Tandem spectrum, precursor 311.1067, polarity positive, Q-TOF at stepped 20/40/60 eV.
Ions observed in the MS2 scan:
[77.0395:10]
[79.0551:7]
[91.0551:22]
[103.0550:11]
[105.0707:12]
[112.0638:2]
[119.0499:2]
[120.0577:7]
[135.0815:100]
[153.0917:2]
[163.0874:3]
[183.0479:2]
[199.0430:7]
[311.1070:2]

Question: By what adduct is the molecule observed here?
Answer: [M+H]+
Question: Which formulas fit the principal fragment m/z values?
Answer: 135.0815 C9H11O+; 105.0707 C8H9+; 91.0551 C7H7+
Question: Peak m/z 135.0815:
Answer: C9H11O+
Question: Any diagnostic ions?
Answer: 77.0395 = phenyl
Question: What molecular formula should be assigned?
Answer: C14H18N2O4S
Question: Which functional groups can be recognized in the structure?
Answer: methoxy, aniline nitrogen, sulfonamide, benzene ring
Question: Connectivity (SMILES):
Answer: COc1c(C)cc(C)cc1S(=O)(=O)Nc1c(C)noc1C
